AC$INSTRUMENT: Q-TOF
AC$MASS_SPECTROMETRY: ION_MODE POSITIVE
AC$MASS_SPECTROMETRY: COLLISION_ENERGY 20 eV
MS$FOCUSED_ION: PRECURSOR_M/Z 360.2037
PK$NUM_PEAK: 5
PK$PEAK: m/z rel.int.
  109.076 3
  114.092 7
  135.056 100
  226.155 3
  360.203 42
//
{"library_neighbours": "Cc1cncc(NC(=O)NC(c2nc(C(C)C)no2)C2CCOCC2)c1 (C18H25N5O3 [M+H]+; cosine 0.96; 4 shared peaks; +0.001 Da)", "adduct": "[M+H]+", "formula": "C18H25N5O3", "rdbe": "9", "groups": "urea; pyridine", "smiles": "Cc1ccc(NC(=O)NC(c2nc(C(C)C)no2)C2CCOCC2)cn1"}
